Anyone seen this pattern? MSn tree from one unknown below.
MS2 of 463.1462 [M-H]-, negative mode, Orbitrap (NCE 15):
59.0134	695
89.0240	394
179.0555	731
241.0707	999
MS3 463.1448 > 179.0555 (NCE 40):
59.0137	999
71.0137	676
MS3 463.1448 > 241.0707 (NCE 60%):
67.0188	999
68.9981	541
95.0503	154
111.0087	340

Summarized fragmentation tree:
C19H27O13- -(C13H16O7)-> C6H11O6-
C19H27O13- -(C8H14O7)-> C11H13O6-
- Formula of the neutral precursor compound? C19H28O13
- Natural-product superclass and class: Terpenoids / Monoterpenoids / Secoiridoid monoterpenoids
- Which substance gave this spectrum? Diderroside
- Putative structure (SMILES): COC(=O)C1=COC(OC2OC(CO)C(O)C(O)C2O)C(C(C)OC(C)=O)C1CC(=O)O
